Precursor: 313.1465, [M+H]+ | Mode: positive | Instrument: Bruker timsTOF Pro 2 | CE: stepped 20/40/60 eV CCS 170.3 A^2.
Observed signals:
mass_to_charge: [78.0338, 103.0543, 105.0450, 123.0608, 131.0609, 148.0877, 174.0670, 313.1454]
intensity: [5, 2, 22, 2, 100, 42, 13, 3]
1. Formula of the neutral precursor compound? C17H17FN4O
2. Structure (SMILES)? O=C(NCCc1ccccc1F)NCc1cn2ccccc2n1
